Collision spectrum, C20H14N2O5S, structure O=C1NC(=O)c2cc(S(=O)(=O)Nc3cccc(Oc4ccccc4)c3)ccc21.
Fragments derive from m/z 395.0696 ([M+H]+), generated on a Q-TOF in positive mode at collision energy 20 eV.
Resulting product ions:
strong (>30%): 395.070 [C20H15N2O5S+] 185.084 [C12H11NO+] 184.076 [C12H10NO+]
medium (5-30%): 156.082 [C11H10N+]
weak (<5%): 186.093 316.092 166.067 331.107 259.105
